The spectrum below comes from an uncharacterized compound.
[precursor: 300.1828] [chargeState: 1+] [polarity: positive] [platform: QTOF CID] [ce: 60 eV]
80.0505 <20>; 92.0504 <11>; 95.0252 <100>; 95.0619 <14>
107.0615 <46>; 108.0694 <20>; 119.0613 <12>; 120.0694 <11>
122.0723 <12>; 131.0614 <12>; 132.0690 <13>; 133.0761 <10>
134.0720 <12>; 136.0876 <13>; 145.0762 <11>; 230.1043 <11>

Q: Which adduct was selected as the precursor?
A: [M+H]+
Q: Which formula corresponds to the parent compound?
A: C16H21N5O
Q: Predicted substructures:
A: amide; aniline nitrogen; pyridine; pyrazole
Q: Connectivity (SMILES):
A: O=C(NCc1ccnc(N2CCCCCC2)c1)c1cn[nH]c1
Q: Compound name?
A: N-{[2-(azepan-1-yl)pyridin-4-yl]methyl}-1H-pyrazole-4-carboxamide
